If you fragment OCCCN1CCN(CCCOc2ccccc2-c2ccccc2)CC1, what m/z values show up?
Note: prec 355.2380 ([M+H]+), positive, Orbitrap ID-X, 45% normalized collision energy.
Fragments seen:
91.054 100 C7H7+
127.123 92 C7H15N2+
84.081 40 C5H10N+
70.065 38 C4H8N+
185.165 28 C10H21N2O+
355.238 28 C22H31N2O2+
102.091 19 C5H12NO+
183.081 17 C13H11O+
98.084 14 C5H10N2+
98.096 12 C6H12N+
142.110 10 C7H14N2O+
157.134 9 C8H17N2O+
58.065 9 C3H8N+
44.049 8 C2H6N+
88.076 8 C4H10NO+
